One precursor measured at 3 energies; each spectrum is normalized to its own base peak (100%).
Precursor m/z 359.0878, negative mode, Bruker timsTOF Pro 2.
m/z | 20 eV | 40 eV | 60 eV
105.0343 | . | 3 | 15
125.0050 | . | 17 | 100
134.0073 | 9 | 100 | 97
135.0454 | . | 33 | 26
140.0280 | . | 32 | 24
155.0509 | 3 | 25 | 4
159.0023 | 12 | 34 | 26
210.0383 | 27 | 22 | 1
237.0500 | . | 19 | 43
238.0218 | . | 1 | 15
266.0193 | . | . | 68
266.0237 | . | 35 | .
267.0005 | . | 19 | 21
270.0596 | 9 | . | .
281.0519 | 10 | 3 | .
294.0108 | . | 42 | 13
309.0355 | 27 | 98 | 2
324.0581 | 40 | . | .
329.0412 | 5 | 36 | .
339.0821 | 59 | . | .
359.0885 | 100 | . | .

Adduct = [M-H]-
Fragments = 339.0821 C18H15N2O3S-, 329.0412 C16H10FN2O3S-, 324.0581 C17H12N2O3S-, 309.0355 C16H9N2O3S-, 159.0023 C8H3N2S-, 155.0509 C8H8FO2-, 140.0280 C7H5FO2-, 135.0454 C8H7O2-
Formula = C18H17FN2O3S
Smiles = COc1cc(F)c(C(C)NC(=O)c2ccc3ncsc3c2)cc1OC
Name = N-[1-(2-fluoro-4,5-dimethoxyphenyl)ethyl]-1,3-benzothiazole-6-carboxamide
